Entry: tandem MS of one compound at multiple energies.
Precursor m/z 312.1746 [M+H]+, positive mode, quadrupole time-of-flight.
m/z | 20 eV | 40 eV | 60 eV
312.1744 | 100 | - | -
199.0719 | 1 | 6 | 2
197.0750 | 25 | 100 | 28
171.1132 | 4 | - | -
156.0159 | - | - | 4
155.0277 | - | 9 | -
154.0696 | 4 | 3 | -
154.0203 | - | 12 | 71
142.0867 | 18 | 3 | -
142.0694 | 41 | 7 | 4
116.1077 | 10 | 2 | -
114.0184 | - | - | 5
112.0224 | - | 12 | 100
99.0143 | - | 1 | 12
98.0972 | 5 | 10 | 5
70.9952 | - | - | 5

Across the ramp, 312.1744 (C15H26N3O2S+) is the base peak at the low end and 112.0224 (C5H6NS+) at the high end.
Fragments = 197.0750 C9H13N2OS+; 154.0203 C6H6N2OS+; 142.0867 C7H12NO2+; 142.0694 C7H12NS+; 116.1077 C6H14NO+; 112.0224 C5H6NS+; 99.0143 C4H5NS+
Formula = C15H25N3O2S
Smiles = CC(C)Cc1ncc(CNC(=O)N2CCC(C(C)O)C2)s1
